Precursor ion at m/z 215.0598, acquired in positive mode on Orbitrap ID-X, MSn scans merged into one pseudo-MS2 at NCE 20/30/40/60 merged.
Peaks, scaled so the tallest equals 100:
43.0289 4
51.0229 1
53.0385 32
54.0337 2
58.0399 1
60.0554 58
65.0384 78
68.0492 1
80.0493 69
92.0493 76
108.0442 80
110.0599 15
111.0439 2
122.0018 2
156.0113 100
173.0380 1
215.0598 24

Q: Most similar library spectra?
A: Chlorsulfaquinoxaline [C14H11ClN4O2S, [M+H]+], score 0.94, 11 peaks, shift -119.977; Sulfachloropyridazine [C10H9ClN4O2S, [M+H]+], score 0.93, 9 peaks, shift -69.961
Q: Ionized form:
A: [M+H]+
Q: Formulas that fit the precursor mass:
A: C7H16ClO3P (-0.2 ppm), C7H10N4O2S (+0.4 ppm), C8H16Cl2O2 (-1.0 ppm), C15H6N2 (-2.7 ppm); 8 CHNOPSFCl formulas within 5 ppm
Q: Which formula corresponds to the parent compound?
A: C7H10N4O2S
Q: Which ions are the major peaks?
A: 156.0113 C6H6NO2S+; 92.0493 C6H6N+; 60.0554 CH6N3+
Q: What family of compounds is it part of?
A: Benzenesulfonamides
Q: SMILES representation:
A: NC(N)=NS(=O)(=O)c1ccc(N)cc1
Q: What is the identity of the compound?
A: sulfaguanidine
